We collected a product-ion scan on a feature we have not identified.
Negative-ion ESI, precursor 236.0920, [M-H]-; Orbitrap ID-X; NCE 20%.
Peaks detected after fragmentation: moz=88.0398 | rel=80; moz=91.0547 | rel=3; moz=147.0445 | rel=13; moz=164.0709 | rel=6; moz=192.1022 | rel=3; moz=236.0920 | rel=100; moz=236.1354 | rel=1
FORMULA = C12H15NO4
NAME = N-lactoyl-phenylalanine
SMILES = CC(O)C(=O)NC(Cc1ccccc1)C(=O)O
REPORTED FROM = Mus musculus, Homo sapiens, Equus ferus and others
